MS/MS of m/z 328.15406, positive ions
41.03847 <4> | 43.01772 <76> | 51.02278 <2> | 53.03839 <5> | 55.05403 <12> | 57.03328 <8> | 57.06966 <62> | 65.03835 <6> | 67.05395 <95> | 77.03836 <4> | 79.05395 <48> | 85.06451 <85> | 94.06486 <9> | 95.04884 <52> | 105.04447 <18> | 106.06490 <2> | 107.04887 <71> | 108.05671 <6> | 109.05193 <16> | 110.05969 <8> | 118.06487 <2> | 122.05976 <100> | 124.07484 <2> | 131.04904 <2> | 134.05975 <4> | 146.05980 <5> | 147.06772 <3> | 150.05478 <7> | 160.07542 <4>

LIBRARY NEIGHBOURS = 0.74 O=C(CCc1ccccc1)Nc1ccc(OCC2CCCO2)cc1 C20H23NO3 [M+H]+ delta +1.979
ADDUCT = [M+H]+
NEUTRAL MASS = 327.1471
CANDIDATE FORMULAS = C19H21NO4 (-0.8 ppm), C13H27Cl2N3O2 (-3.8 ppm), C10H20F3N7S (+4.5 ppm), C20H17N5 (-4.9 ppm); 22 CHNOPSFCl formulas within 5 ppm
FORMULA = C19H21NO4
FRAGMENTS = 122.05976 C7H8NO+, 85.06451 C5H9O+, 67.05395 C5H7+
GROUPS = amide; benzene ring
SMILES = O=C(COc1ccccc1)Nc1cccc(OCC2CCCO2)c1
INSTRUMENT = Orbitrap ID-X
COLLISION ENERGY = 60% (normalized)
